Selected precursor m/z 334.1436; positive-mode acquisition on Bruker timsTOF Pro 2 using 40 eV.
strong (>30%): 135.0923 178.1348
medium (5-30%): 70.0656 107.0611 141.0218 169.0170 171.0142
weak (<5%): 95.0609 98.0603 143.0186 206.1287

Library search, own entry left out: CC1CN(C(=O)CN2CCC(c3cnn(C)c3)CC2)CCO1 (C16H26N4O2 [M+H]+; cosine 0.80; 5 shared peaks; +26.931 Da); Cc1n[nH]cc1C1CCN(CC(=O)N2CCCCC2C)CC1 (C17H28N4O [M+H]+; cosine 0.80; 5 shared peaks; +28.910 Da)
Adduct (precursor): [M+H]+
Neutral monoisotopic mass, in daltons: 333.1356
Which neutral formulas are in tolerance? C16H20ClN5O (+2.1 ppm), C18H20FNO4 (-3.9 ppm), C14H24NO6P (+6.6 ppm), C13H23F4NO2S (-6.7 ppm), C13H26ClF2NO2S (+6.7 ppm); 53 CHNOPSFCl formulas within 10 ppm
Predicted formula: C16H20ClN5O
Double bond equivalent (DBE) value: 9
Functional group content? amide, tertiary amine, pyridine, piperidine, pyrazole, aryl chloride
Report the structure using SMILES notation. C1CC(c2cnn(C)c2)CCN1CC(=O)Nc1ccc(Cl)cn1
